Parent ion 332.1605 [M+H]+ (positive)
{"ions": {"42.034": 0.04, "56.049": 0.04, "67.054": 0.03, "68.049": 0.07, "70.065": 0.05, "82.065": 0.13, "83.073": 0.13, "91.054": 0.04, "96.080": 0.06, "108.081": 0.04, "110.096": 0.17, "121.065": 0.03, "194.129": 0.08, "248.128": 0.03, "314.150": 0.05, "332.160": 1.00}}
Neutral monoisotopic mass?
331.1532
Formula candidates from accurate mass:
C17H21N3O4 (+0.1 ppm), C10H18F5N7 (-3.5 ppm), C10H18FN9O3 (+4.7 ppm), C20H20F3N (-4.7 ppm), C14H28ClF2NOS (-4.8 ppm); 23 CHNOPSFCl formulas within 5 ppm
Which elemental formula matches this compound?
C17H21N3O4
Formula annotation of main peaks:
110.096 C7H12N+, 83.073 C5H9N+, 82.065 C5H8N+
Resolved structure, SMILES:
Cc1noc(C2CCCN(CCOc3cccc(C(=O)O)c3)C2)n1
Proper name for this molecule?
3-{2-[3-(3-methyl-1,2,4-oxadiazol-5-yl)piperidin-1-yl]ethoxy}benzoic acid
Which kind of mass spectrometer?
Orbitrap ID-X
Which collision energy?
NCE 15/20/45/60 merged
